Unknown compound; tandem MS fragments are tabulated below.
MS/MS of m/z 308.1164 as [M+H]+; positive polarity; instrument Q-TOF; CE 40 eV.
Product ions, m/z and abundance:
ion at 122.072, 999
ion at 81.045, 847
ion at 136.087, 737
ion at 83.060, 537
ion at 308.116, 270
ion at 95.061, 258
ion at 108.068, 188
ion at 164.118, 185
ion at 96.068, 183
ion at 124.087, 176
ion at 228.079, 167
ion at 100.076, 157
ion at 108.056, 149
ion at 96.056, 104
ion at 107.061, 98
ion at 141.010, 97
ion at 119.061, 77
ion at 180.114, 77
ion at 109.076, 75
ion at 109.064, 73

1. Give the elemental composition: C15H18ClN3O2
2. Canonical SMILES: OC(COc1ccccc1Cl)CN1CCn2cncc2C1
